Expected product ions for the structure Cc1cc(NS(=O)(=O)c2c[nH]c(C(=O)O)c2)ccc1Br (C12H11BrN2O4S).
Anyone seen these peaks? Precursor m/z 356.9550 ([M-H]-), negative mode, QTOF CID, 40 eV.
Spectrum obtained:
m/z 78.919/0.430 <Br->,81.021/0.080,128.988/0.159 <C4H3NO2S->,182.969/1.000,208.973/0.072,246.929/0.048
CCS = 166.6
